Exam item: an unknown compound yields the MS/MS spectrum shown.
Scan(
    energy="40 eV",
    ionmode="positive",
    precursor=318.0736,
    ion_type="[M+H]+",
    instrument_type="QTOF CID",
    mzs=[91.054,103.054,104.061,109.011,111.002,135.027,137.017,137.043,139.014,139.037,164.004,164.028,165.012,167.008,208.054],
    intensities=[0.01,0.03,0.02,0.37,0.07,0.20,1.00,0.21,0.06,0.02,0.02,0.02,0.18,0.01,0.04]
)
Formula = C15H15N3OS2
Smiles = c1ccccc1SCCNC(=O)Cc1cn2ccsc2n1
